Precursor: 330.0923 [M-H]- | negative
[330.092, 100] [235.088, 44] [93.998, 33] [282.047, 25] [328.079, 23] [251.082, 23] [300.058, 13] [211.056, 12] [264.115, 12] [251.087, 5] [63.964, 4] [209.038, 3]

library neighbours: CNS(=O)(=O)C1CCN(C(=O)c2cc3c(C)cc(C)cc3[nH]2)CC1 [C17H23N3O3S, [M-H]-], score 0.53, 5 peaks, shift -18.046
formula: C16H17N3O3S
fragments: 300.058 C15H12N2O3S-, 282.047 C15H10N2O2S-, 235.088 C15H11N2O-, 211.056 C9H11N2O2S-, 93.998 CH4NO2S-, 63.964 O2S-
smiles: CNS(=O)(=O)c1ccc2c(c1)N(C(=O)c1ccc(C)nc1)CC2
instrument: Bruker timsTOF Pro 2
collision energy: 20 eV
ccs: 176.0
